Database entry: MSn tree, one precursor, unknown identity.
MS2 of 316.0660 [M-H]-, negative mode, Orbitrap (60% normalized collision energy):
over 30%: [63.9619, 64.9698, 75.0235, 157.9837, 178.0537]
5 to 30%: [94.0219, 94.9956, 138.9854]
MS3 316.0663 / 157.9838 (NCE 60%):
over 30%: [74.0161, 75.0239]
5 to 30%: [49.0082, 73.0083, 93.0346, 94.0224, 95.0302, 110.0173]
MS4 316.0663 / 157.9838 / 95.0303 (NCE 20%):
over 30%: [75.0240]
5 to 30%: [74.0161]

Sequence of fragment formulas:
C13H15FNO5S-, minus C7H12NO3 gives C6H3FO2S-
Suggest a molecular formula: C13H16FNO5S
Structure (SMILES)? COC1CCN(S(=O)(=O)c2ccc(C(=O)O)cc2F)CC1
